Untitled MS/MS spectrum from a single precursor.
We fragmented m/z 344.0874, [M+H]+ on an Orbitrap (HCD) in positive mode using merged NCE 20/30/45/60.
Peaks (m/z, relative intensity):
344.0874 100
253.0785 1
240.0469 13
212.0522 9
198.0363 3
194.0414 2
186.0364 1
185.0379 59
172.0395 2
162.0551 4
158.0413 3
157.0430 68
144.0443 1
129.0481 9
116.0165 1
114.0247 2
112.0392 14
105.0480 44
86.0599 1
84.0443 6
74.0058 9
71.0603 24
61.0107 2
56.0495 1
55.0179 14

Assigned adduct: [M+H]+. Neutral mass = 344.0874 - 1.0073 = 343.0801 Da.
Taking C14H15F2N3O3S from the 46 candidates at 5 ppm (-0.3 ppm error, RDBE 8).
Fragments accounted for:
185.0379 C7H9N2O2S+, loss of C7H7F2NO
157.0430 C6H9N2OS+, loss of C8H7F2NO2
105.0480 C3H9N2S+, loss of C11H7F2NO3
71.0603 C3H7N2+, loss of C11H9F2NO3S
55.0179 C3H3O+, loss of C11H13F2N3O2S
Q: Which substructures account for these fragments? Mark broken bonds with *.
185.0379 *C(=O)CC1SC(=NC)N(C)C1=O
157.0430 *CC1SC(=NC)N(C)C1=O
105.0480 *SC(=NC)N(*)C
71.0603 *C(=NC)N(*)C
Output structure CN=C1SC(CC(=O)Nc2ccc(OC(F)F)cc2)C(=O)N1C, formula C14H15F2N3O3S.
